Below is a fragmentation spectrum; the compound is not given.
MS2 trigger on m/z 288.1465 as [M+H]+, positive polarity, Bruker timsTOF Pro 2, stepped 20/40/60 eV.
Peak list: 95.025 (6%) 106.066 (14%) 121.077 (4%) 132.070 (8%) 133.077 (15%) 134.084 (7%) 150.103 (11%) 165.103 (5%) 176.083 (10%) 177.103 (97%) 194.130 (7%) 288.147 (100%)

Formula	C14H17N5O2
Smiles	O=C(NCc1ccc(N2CCOCC2)nc1)c1cc[nH]n1
